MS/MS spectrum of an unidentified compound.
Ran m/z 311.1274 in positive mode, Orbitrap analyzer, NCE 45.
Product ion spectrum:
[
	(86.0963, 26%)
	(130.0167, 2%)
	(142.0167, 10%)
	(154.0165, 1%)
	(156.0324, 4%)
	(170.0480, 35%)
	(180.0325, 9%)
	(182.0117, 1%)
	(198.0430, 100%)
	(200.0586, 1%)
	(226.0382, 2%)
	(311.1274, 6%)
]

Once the [M+H]+ adduct is accounted for, M = 311.1274 - 1.0073 = 310.1201 Da.
24 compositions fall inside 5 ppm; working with C14H19ClN4O2 (+1.5 ppm; RDBE 7).
Main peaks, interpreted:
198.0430 C8H9ClN3O+, loss of C6H11NO
180.0325 C8H7ClN3+, loss of C6H13NO2
170.0480 C7H9ClN3+, loss of C7H11NO2
156.0324 C6H7ClN3+, loss of C8H13NO2
142.0167 C5H5ClN3+, loss of C9H15NO2
86.0963 C5H12N+, loss of C9H8ClN3O2
These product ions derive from O=C(C1CN(c2ncc(Cl)cn2)CCO1)N1CCCCC1, molecular formula C14H19ClN4O2.
